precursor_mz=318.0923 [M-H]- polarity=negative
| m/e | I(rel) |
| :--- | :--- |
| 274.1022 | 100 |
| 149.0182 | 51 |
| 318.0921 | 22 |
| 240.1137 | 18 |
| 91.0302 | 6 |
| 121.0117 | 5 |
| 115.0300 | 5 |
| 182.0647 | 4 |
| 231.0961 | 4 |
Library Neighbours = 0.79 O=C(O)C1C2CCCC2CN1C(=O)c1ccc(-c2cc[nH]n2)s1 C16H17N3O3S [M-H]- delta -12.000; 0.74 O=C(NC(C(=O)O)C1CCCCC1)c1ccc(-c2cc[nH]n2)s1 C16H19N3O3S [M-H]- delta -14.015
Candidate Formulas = C15H14F5NO (+0.1 ppm), C7H19ClFN7O2S (+0.7 ppm), C9H23Cl2N5OS (-1.4 ppm), C15H17N3O3S (+1.6 ppm), C11H19ClN5O2P (+9.7 ppm); 59 CHNOPSFCl formulas within 10 ppm
Formula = C15H17N3O3S
Precursor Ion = C15H16N3O3S-
Fragments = 274.1022 C14H16N3OS-; 182.0647 C9H12NOS-; 149.0182 C7H5N2S-
Smiles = c1c[nH]nc1-c1ccc(C(=O)N2CCC(C)CC2C(=O)O)s1
Instrument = Bruker timsTOF Pro 2
Collision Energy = 20/40/60 eV combined
Ccs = 179.8
